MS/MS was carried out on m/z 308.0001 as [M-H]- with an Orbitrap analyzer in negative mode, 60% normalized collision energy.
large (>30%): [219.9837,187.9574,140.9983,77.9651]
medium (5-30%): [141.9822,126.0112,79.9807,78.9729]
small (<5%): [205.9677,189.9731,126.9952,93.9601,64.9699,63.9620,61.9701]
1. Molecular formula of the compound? C10H12ClNO6S
2. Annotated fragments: 219.9837 C7H7ClNO3S-; 187.9574 C6H3ClNO2S-; 77.9651 NO2S-
3. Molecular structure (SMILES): COc1cc(Cl)ccc1S(=O)(=O)NCC(O)C(=O)O
